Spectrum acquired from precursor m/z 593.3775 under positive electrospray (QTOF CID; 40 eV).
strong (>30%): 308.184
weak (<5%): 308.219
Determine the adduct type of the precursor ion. [2M+Na]+
Identify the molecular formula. C16H23N5
Rings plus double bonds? 8
